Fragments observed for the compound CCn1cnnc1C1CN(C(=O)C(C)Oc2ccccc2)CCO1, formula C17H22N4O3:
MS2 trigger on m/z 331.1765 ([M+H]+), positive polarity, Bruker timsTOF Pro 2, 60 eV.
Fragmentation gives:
moz=70.040 | relInt=41 | annotation=C2H4N3+
moz=77.039 | relInt=100 | annotation=C6H5+
moz=95.062 | relInt=46 | annotation=C5H7N2+
moz=98.035 | relInt=76 | annotation=C3H4N3O+
moz=98.072 | relInt=44 | annotation=C4H8N3+
moz=121.065 | relInt=32 | annotation=C8H9O+
moz=123.067 | relInt=25 | annotation=C5H7N4+
moz=126.067 | relInt=50 | annotation=C5H8N3O+
